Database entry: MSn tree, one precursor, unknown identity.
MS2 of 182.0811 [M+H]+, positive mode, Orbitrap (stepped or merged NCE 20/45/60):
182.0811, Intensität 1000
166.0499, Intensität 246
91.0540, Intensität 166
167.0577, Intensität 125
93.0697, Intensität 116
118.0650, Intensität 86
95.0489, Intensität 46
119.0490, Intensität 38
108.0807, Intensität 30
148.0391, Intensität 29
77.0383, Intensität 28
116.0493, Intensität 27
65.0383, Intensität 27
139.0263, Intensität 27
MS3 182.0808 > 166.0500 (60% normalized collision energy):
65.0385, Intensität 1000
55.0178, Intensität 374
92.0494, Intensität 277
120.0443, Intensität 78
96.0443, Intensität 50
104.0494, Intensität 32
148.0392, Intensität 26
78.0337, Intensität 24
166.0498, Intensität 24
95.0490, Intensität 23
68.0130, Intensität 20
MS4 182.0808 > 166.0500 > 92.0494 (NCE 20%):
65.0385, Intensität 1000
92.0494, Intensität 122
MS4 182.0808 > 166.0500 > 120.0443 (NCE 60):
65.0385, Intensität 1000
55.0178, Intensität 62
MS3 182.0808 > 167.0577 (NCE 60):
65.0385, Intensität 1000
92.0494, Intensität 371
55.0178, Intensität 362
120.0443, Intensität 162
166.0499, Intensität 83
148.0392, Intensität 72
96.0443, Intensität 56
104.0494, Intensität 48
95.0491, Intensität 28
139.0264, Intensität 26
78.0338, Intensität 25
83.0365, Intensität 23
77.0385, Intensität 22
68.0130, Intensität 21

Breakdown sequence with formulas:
C9H12NO3+ -(CH4)-> C8H8NO3+ -(C2H2O3)-> C6H6N+
C9H12NO3+ -(CH4)-> C8H8NO3+ -(CH2O2)-> C7H6NO+
C9H12NO3+ -(CH3)-> C8H9NO3+
FORMULA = C9H11NO3
SMILES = CC(C)c1cc(C(=O)O)cc(=O)[nH]1
